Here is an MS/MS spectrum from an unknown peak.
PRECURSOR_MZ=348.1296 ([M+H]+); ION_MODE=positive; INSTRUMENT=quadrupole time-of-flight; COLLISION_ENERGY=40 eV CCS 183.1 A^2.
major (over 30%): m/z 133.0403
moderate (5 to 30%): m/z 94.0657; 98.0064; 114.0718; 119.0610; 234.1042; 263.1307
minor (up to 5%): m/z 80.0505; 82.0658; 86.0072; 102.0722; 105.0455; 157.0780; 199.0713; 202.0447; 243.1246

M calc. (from [M+H]+): 348.1296 - 1.0073 = 347.1223 Da
Formula: C16H18FN5OS, +2.1 ppm, RDBE 10 (one of 71 candidates at 10 ppm).
Annotated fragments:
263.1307 C13H16FN4O+, loss of C3H3NS
234.1042 C12H13FN3O+, loss of C4H6N2S
133.0403 C7H5N2O+, loss of C9H14FN3S
114.0718 C6H9FN+, loss of C10H10N4OS
98.0064 C4H4NS+, loss of C12H15FN4O
Fragment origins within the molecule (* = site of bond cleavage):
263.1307 *CN1CC(F)CC1CNC(=O)c1cc(C#N)cn1C
234.1042 *CC(F)CC(*)CNC(=O)c1cc(C#N)cn1C
133.0403 *C(=O)c1cc(C#N)cn1C
114.0718 *CC1CC(F)CN1C*
Correct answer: Cn1cc(C#N)cc1C(=O)NCC1CC(F)CN1Cc1nccs1 with formula C16H18FN5OS
